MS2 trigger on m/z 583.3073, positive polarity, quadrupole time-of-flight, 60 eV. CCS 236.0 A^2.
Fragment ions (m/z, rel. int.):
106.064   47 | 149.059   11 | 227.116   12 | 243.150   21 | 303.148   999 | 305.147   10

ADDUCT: [2M+Na]+
NEUTRAL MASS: 280.1587
PRECURSOR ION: C30H42F2N4NaO4+
FRAGMENTS: 303.148 C15H21FN2NaO2+, 106.064 C7H8N+
FORMULA: C15H21FN2O2
RDBE: 6
GROUPS: amide; alcohol; pyrrolidine
NAME: [(2S,4S)-1-(1-cyclopentyl-1H-pyrrole-2-carbonyl)-4-fluoropyrrolidin-2-yl]methanol
SMILES: O=C(c1cccn1C1CCCC1)N1CC(F)CC1CO
